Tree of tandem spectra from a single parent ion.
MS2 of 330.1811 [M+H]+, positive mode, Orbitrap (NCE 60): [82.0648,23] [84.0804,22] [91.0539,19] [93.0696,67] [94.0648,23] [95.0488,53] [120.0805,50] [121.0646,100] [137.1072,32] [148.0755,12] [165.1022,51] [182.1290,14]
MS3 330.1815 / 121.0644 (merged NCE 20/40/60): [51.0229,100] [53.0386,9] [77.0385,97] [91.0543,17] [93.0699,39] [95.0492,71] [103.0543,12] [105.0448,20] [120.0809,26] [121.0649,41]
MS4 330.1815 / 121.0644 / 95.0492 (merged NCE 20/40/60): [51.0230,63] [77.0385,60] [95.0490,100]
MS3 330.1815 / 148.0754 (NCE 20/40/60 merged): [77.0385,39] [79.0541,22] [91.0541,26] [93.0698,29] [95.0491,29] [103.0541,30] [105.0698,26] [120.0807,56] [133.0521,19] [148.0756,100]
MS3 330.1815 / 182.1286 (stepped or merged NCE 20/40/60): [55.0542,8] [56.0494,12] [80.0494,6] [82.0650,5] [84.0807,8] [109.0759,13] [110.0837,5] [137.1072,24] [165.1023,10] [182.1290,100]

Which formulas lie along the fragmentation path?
C18H24N3O3+, minus C10H15N3O2 gives C8H9O+, minus C2H2 gives C6H7O+
C18H24N3O3+, minus C9H14N2O2 gives C9H10NO+
C18H24N3O3+, minus C9H8O2 gives C9H16N3O+
1. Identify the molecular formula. C18H23N3O3
2. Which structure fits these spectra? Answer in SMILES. o1nc(C2CCN(C(=O)C(C)Oc3ccccc3)CC2)c(C)c1N
3. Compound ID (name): 1-[4-(5-AMINO-4-METHYL-1,2-OXAZOL-3-YL)PIPERIDIN-1-YL]-2-PHENOXYPROPAN-1-ONE
